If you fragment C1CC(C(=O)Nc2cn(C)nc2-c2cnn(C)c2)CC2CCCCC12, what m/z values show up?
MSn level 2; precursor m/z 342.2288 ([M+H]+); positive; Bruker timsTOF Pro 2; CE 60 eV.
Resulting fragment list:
- High (>30%): 81.071 [C6H9+]	95.086 [C7H11+]
- Mid (5-30%): 67.055 [C5H7+]	77.039	79.055 [C6H7+]	83.061 [C4H7N2+]	93.071 [C7H9+]	108.056 [C5H6N3+]	110.072 [C5H8N3+]	120.056 [C6H6N3+]	134.072 [C7H8N3+]	137.083	178.109 [C8H12N5+]
- Low (<5%): 91.055 [C7H7+]	107.061	163.086 [C9H11N2O+]
Ion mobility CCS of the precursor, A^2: 195.6
